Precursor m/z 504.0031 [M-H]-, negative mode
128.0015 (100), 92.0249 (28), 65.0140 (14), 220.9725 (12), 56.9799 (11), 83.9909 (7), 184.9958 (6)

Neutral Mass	505.0102
Candidate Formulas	C17H12Cl2F3N7O2S (+0.3 ppm), C14H16ClNO17 (-0.6 ppm), C16H16Cl2F3N3O6S (+2.9 ppm), C17H13F6NO6S2 (+3.0 ppm), C16H10ClF2N5O10 (+3.9 ppm); 263 CHNOPSFCl formulas within 5 ppm
Formula	C17H12Cl2F3N7O2S
Fragments	128.0015 C4H3ClN3-, 92.0249 C4H2N3-, 83.9909 C3H2NS-
Groups	amide; pyridine; thiazole; pyrimidine; trifluoromethyl; aryl chloride
Smiles	CC(NC(=O)c1ncnc(N)c1Cl)c1ncc(C(=O)Nc2cc(C(F)(F)F)c(Cl)cn2)s1
Instrument	Orbitrap ID-X
Collision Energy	NCE 60%
